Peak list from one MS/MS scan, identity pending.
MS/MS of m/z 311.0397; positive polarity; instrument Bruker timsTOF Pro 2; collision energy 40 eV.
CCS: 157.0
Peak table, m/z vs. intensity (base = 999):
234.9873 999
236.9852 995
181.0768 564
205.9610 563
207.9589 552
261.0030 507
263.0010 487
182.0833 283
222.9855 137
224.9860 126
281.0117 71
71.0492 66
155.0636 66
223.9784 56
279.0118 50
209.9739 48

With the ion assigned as [M+H]+, the free molecule has mass 311.0397 - 1.0073 = 310.0324.
The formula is C13H15BrN2O2 (+2.4 ppm, RDBE 7).
Fragment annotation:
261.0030 C12H10BrN2+, loss of CH6O2
234.9873 C10H8BrN2+, loss of C3H8O2
222.9855 C9H8BrN2+, loss of C4H8O2
205.9610 C9H5BrN+, loss of C4H11NO2
182.0833 C12H10N2+, loss of CH6BrO2
181.0768 C12H9N2+, loss of CH7BrO2
71.0492 C4H7O+, loss of C9H9BrN2O
Give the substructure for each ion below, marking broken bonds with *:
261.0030 *CC(*)CNc1ccc2cccc(Br)c2n1
234.9873 *CNc1ccc2cccc(Br)c2n1
222.9855 *Nc1ccc2cccc(Br)c2n1
205.9610 *c1ccc2cccc(Br)c2n1
Spectrum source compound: COCC(O)CNc1ccc2cccc(Br)c2n1, C13H15BrN2O2.
